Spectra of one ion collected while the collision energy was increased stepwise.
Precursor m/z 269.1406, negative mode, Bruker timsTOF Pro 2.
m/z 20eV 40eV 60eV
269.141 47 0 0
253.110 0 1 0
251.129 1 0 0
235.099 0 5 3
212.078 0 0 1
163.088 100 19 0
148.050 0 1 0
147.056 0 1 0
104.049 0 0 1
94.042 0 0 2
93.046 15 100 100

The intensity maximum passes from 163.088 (C9H11N2O-) at low energy to 93.046 (C5H5N2-) at high energy.
What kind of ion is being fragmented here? [M-H]-. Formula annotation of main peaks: 163.088 C9H11N2O-, 93.046 C5H5N2-. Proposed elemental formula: C15H18N4O. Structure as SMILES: CN(C)c1cccc(C(=O)N2CCc3nc[nH]c3C2)c1.
